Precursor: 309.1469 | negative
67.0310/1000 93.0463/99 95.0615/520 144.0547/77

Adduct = [M-H]-
Candidate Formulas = C16H18N6O (-0.1 ppm), C13H24F2N2O2S (+4.9 ppm), C20H22O3 (-8.8 ppm); 31 CHNOPSFCl formulas within 10 ppm
Formula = C16H18N6O
Fragments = 95.0615 C5H7N2-, 93.0463 C5H5N2-, 67.0310 C3H3N2-
Smiles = Cc1n[nH]c(C)c1C(C)NC(=O)c1ccc(-n2cccn2)nc1
Name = N-[1-(3,5-dimethyl-1H-pyrazol-4-yl)ethyl]-6-(1H-pyrazol-1-yl)pyridine-3-carboxamide
Instrument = Bruker timsTOF Pro 2
Collision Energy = 60 eV
Ccs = 191.3
